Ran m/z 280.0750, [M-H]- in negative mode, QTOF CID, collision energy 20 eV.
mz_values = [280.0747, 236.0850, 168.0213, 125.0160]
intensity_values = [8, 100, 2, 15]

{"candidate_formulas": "C14H16ClNO3 (+1.4 ppm), C13H16NO4P (+2.1 ppm), C12H18ClF2NS (+2.2 ppm), C12H13ClFN5 (-7.4 ppm); 32 CHNOPSFCl formulas within 10 ppm", "formula": "C14H16ClNO3", "fragments": "236.0850 C13H15ClNO-, 125.0160 C7H6Cl-", "groups": "carboxylic acid; amide; benzene ring; pyrrolidine; aryl chloride", "smiles": "Cc1cc(Cl)ccc1C(=O)N1CCCC1CC(=O)O", "name": "2-[1-(4-chloro-2-methylbenzoyl)pyrrolidin-2-yl]acetic acid"}
